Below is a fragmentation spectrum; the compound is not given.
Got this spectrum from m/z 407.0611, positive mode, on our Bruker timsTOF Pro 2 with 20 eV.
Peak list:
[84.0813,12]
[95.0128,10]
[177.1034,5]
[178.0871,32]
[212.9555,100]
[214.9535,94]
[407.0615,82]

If [M+H]+ is correct, the neutral compound is 407.0611 - 1.0073 = 406.0538 Da.
The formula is C18H19BrN2O4 (+2.5 ppm, RDBE 10).
Diagnostic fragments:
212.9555 C8H6BrO2+, loss of C10H14N2O2
178.0871 C10H12NO2+, loss of C8H8BrNO2
177.1034 C10H13N2O+, loss of C8H7BrO3
95.0128 C5H3O2+, loss of C13H17BrN2O2
84.0813 C5H10N+, loss of C13H10BrNO4; tetrahydropyridinium (piperidine type)
Structure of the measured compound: 2-bromo-N-[1-(furan-3-carbonyl)piperidin-4-yl]-5-methoxybenzamide, C18H19BrN2O4, COc1ccc(Br)c(C(=O)NC2CCN(C(=O)c3ccoc3)CC2)c1.
